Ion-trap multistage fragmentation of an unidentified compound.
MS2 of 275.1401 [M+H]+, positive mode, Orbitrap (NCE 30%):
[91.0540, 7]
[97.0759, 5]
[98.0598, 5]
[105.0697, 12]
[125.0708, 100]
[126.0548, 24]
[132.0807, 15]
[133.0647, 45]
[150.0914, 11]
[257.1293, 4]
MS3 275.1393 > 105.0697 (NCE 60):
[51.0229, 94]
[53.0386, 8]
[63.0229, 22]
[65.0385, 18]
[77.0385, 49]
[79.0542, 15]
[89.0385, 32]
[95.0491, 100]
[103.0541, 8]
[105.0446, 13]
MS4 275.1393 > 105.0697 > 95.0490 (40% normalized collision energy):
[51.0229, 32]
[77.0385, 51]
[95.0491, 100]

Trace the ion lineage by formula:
C15H19N2O3+ -(C7H10N2O3)-> C8H9+
State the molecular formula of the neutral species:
C15H18N2O3
Tentative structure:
c1ccccc1C1(NC(=O)CC2CCNC2=O)COC1
